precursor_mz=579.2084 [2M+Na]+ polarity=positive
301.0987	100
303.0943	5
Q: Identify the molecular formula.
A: C14H18N2O2S
Q: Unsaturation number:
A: 7
Q: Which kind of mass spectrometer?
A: Bruker timsTOF Pro 2
Q: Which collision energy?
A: 20 eV
Q: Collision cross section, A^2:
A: 236.9
